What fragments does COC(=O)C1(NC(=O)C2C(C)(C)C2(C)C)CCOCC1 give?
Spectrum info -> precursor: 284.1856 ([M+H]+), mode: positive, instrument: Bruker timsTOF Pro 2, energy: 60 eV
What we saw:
69.0710 15 C5H9+
81.0703 10 C6H9+
83.0485 14 C5H7O+
95.0502 64 C6H7O+
97.1021 84 C7H13+
100.0785 12
109.0643 51 C7H9O+
125.0956 100 C8H13O+
CCS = 168.8
